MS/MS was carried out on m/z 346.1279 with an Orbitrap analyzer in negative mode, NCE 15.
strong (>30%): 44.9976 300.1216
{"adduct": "[M+HCOO]-", "formula": "C15H18F3NO2", "neutral_losses": "CH2O2 (formic acid from the adduct) to 300.1216", "groups": "amide, benzene ring, trifluoromethyl", "smiles": "CC1(CNC(=O)c2cccc(C(F)(F)F)c2)CCOCC1"}
